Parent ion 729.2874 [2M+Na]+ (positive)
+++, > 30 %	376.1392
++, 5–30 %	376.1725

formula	C18H19N5O3
fragments	376.1392 C18H19N5NaO3+
rdbe	12
instrument	Bruker timsTOF Pro 2
collision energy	60 eV
ccs	250.2
